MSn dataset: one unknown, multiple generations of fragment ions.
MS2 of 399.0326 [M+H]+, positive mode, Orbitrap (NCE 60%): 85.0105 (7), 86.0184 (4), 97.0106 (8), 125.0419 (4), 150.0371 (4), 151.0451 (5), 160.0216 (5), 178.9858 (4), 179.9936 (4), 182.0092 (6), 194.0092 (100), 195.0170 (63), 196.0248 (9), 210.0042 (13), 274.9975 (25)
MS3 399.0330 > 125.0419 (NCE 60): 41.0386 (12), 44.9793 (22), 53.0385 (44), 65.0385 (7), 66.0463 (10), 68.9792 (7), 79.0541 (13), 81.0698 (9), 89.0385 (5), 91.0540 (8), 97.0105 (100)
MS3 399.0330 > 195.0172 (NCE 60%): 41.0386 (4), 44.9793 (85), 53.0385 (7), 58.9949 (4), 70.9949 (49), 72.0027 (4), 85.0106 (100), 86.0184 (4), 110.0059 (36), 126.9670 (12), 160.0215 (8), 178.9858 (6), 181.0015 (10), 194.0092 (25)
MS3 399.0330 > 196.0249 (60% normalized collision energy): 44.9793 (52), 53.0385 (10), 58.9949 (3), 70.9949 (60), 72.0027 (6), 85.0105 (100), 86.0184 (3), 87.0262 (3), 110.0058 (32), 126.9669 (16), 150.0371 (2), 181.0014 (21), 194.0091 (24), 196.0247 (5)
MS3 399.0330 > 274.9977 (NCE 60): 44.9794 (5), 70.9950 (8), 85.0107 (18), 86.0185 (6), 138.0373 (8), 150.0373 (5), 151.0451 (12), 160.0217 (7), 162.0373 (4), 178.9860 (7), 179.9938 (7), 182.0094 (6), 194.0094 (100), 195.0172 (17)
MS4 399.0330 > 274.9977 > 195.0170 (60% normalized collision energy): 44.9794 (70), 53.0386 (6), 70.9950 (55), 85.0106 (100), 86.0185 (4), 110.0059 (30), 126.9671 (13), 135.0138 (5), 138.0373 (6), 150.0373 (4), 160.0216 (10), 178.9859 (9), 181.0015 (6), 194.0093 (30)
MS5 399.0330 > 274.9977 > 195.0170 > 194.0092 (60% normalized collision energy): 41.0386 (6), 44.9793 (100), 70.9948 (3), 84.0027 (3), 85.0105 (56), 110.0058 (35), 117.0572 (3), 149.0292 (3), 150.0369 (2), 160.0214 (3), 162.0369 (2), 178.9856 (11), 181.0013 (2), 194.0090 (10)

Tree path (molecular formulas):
C16H19N2O2S4+ -(C9H10N2O2S3)-> C7H9S+
C16H19N2O2S4+ -(C7H10NO2S2)-> C9H9NS2+
C16H19N2O2S4+ -(C7H9NO2S2)-> C9H10NS2+
C16H19N2O2S4+ -(C7H8S)-> C9H11N2O2S3+ -(H2NO2S)-> C9H9NS2+ -(H)-> C9H8NS2+
{"formula": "C16H18N2O2S4", "smiles": "CCc1csc(-c2ccc(S(=O)(=O)NC(CC)c3cccs3)s2)n1", "name": "5-(4-ETHYL-1,3-THIAZOL-2-YL)-N-[1-(THIOPHEN-2-YL)PROPYL]THIOPHENE-2-SULFONAMIDE"}
